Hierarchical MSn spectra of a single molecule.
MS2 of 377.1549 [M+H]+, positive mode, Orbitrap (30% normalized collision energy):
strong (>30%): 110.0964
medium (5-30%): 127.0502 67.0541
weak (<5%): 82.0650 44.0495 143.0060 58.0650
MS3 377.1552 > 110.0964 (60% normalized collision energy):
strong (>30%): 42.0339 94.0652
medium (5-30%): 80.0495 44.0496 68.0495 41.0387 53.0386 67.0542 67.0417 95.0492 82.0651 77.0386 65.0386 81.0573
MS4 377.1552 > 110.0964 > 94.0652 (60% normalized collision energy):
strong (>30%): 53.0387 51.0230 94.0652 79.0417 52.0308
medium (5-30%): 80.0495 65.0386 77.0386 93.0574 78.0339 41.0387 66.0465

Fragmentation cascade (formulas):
C19H23ClFN4O+ -(C12H11ClFN3O)-> C7H12N+ -(CH4)-> C6H8N+
{"formula": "C19H22ClFN4O", "smiles": "CN1CC2C(C1)C2CN(Cc1ccc(F)c(Cl)c1)C(=O)c1cn(C)cn1"}
